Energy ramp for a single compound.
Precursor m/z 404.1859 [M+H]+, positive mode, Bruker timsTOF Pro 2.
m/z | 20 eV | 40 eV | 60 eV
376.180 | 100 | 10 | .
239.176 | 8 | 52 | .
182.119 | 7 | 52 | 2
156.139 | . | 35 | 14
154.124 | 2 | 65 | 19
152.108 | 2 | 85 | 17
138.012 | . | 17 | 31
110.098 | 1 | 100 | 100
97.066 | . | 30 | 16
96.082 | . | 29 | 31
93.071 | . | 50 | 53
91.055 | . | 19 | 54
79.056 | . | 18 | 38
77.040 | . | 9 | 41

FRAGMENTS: 182.119 C10H16NO2+; 156.139 C9H18NO+; 154.124 C9H16NO+; 152.108 C9H14NO+; 110.098 C7H12N+; 97.066 C6H9O+; 96.082 C6H10N+; 93.071 C7H9+
FORMULA: C20H26ClN5O2
SMILES: CCC(C(=O)N1CCCC2(CCOCC2)C1)n1nnc(-c2ccc(Cl)cc2)n1
